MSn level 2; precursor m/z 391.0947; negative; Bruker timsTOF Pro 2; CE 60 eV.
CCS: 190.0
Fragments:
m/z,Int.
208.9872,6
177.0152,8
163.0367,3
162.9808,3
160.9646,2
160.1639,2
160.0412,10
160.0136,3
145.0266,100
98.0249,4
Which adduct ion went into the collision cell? [M-H]-
From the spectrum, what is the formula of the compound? C16H19F3N2O4S
Which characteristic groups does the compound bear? carboxylic acid; tertiary amine; sulfonamide; benzene ring; piperazine; trifluoromethyl
Give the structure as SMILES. O=C(O)C(C1CC1)N1CCN(S(=O)(=O)c2cccc(C(F)(F)F)c2)CC1
State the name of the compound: 2-cyclopropyl-2-{4-[3-(trifluoromethyl)benzenesulfonyl]piperazin-1-yl}acetic acid
